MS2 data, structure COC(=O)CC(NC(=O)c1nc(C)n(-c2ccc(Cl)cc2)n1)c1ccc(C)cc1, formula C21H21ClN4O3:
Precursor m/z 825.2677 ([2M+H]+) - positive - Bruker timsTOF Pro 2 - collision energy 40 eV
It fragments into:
major [over 30%]: 237.0544
moderate [5 to 30%]: 135.0809 177.0918 413.1373
minor [up to 5%]: 381.1112
